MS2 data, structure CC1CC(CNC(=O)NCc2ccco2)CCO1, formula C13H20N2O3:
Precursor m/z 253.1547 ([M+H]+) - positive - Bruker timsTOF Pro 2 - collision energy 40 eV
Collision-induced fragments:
s > 30 %: 81.0338 [C5H5O+]	95.0859 [C7H11+]
m 5–30 %: 93.0704 [C7H9+]	113.0967 [C7H13O+]	130.1239 [C7H16NO+]
w ≤ 5 %: 67.0543 [C5H7+]	111.0812 [C7H11O+]
